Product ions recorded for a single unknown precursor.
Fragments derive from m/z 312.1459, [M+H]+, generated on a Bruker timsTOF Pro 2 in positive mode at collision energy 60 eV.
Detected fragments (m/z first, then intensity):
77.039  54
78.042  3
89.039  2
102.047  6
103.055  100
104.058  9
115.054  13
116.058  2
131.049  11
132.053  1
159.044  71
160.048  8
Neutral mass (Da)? 311.1382
Give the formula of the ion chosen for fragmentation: C16H18N5O2+
Major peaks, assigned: 159.044 C10H7O2+; 131.049 C9H7O+; 115.054 C9H7+; 103.055 C8H7+; 102.047 C8H6+; 77.039 C6H5+
Propose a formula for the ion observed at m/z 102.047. C8H6+
Name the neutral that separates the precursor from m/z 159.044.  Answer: C6H11N5
Can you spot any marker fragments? 77.039 = phenyl
What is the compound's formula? C16H17N5O2
Index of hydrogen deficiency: 11
Annotated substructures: amide; benzene ring; piperidine; furan
Putative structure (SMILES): Cc1c(C(=O)N2CCCC(c3nnn[nH]3)C2)oc2ccccc12
